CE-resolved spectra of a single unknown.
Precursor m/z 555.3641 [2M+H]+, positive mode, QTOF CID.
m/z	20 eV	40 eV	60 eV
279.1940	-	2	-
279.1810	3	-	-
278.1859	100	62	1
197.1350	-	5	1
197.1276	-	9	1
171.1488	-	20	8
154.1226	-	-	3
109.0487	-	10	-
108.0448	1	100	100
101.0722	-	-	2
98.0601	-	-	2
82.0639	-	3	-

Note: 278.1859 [C15H24N3O2+] is the top peak at low CE, replaced by 108.0448 [C6H6NO+] once the energy is high.
Q: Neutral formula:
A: C15H23N3O2
Q: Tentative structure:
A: Cc1cc[nH]c1C(=O)NC1CCC(=O)NC1C(C)(C)C
Q: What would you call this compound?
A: N-[(2S,3R)-2-tert-butyl-6-oxopiperidin-3-yl]-3-methyl-1H-pyrrole-2-carboxamide
